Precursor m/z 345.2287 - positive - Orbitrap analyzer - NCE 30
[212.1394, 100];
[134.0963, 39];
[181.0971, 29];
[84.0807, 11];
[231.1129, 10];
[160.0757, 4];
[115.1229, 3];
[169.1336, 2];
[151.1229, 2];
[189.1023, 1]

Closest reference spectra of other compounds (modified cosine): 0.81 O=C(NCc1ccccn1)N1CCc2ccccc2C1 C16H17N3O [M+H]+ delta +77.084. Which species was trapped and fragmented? [M+H]+. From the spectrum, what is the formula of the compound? C19H28N4O2. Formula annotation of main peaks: 231.1129 C13H15N2O2+; 212.1394 C10H18N3O2+; 181.0971 C9H13N2O2+; 160.0757 C10H10NO+; 134.0963 C9H12N+; 115.1229 C6H15N2+; 84.0807 C5H10N+. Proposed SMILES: CNC1CCCN(C(=O)CCNC(=O)N2CCc3ccccc3C2)C1.
